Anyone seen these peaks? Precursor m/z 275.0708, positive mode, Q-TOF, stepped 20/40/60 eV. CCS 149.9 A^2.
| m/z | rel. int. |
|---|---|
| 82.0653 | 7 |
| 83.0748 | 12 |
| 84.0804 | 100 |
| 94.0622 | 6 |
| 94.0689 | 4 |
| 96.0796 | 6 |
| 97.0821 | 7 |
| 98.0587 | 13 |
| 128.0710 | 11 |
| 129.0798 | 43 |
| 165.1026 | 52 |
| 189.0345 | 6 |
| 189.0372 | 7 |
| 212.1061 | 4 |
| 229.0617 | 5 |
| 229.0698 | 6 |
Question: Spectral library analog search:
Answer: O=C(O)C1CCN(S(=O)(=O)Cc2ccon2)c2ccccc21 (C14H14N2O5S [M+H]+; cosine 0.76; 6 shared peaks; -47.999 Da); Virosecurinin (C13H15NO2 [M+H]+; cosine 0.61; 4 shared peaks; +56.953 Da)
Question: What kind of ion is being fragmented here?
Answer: [M+H]+
Question: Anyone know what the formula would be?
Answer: C10H14N2O5S
Question: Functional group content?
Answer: carboxylic acid, sulfonamide
Question: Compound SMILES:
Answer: CC(C(=O)O)N(C1CC1)S(=O)(=O)Cc1ccon1
